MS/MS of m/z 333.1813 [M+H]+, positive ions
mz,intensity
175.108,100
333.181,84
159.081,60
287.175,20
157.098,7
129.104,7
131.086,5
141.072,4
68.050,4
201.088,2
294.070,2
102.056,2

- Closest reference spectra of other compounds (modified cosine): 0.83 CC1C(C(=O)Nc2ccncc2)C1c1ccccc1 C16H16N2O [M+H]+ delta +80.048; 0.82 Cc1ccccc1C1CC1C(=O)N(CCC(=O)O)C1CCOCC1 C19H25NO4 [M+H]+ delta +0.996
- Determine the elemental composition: C18H24N2O4
- Which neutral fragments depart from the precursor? CH2O2 (formic acid (or H2O + CO)) to 287.175
- Which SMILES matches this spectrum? Cc1ccccc1C1CC1C(=O)N1CC(O)C(N(C)CC(=O)O)C1
- Instrument: Bruker timsTOF Pro 2
- CE: 20 eV
- CCS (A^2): 180.9
